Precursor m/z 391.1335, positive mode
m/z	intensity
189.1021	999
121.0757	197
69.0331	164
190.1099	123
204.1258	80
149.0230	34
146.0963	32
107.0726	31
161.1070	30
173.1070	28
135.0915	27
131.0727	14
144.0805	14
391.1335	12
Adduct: [M+H]+
Candidate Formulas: C14H25F2O8P (+1.8 ppm), C16H21ClF2N4O3 (-2.1 ppm), C19H22N2O5S (+3.3 ppm), C11H19ClN10O4 (-4.4 ppm), C11H26N4O7S2 (+5.0 ppm); 77 CHNOPSFCl formulas within 5 ppm
Formula: C19H22N2O5S
Precursor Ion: C19H23N2O5S+
Groups: lactam, methoxy, aniline nitrogen, sulfonamide, benzene ring
Smiles: O(C)c1ccc(S(=O)(=O)Nc2ccc(N3CCCC3=O)c(C)c2)cc1OC
Instrument: Orbitrap ID-X
Collision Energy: 45% (normalized)
